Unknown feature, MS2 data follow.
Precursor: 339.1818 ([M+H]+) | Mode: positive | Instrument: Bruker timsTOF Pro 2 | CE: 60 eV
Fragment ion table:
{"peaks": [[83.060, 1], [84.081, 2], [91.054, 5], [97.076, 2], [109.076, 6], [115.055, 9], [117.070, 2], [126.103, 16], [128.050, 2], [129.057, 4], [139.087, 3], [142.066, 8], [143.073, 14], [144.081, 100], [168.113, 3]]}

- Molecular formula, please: C19H22N4O2
- Groups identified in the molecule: amide, benzene ring, indole, piperidine
- SMILES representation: c12[nH]cc(CC(=O)N3CCCC(c4noc(C)n4)C3)c1cccc2C
